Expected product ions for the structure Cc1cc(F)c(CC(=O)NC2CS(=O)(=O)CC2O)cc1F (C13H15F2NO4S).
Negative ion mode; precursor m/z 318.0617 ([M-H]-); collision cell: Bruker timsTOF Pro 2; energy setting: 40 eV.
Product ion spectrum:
78.9865 5 CH3O2S-
141.0523 100 C8H7F2-
174.0738 6
190.0683 7
196.0970 3
CCS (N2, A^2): 180.2
